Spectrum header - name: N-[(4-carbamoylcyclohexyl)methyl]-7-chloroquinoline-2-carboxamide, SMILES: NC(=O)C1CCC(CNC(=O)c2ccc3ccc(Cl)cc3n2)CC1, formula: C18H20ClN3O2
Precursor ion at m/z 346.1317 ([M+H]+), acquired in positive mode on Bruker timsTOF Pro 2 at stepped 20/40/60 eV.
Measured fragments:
95.086 / 14.2%; 126.034 / 3.5%; 127.042 / 5.1%; 162.011 / 100.0%; 180.021 / 3.0%; 190.006 / 9.4%; 207.033 / 11.4%; 219.033 / 14.4%; 283.101 / 2.6%; 301.111 / 89.3%; 329.106 / 14.0%; 346.133 / 27.4%
Ion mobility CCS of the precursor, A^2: 190.8
